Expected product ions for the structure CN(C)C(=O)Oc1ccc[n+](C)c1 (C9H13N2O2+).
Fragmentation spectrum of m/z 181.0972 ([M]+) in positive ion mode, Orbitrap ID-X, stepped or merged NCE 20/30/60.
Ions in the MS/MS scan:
Tall, over 30%: [181.097 [C9H13N2O2+]; 72.044 [C3H6NO+]]
Medium, 5 to 30%: [124.075; 109.052 [C6H7NO+]; 81.057 [C5H7N+]]
Short, up to 5%: [56.013 [C2H2NO+]; 44.049 [C2H6N+]]
